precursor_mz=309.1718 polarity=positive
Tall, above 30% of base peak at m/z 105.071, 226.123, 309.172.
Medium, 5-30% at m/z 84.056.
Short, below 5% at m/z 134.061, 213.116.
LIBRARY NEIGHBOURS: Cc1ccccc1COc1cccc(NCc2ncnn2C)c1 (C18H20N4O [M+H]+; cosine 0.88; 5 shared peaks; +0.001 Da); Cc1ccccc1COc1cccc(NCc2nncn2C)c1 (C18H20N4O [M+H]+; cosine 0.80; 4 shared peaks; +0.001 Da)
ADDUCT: [M+H]+
CANDIDATE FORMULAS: C18H20N4O (+2.6 ppm), C18H28S2 (+4.2 ppm), C15H24N4OS (-8.3 ppm); 24 CHNOPSFCl formulas within 10 ppm
FORMULA: C18H20N4O
PRECURSOR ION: C18H21N4O+
FRAGMENTS: 226.123 C15H16NO+, 105.071 C8H9+, 84.056 C3H6N3+
GROUPS: aniline nitrogen; benzene ring
SMILES: O(Cc1cccc(C)c1)c1cccc(NCc2ncnn2C)c1
INSTRUMENT: Bruker timsTOF Pro 2
COLLISION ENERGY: 20 eV
CCS: 167.3
